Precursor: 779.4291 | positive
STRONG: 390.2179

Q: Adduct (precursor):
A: [2M+H]+
Q: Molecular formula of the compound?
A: C24H27N3O2
Q: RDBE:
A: 13
Q: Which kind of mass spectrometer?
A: Bruker timsTOF Pro 2
Q: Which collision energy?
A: 20 eV
Q: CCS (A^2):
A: 280.8
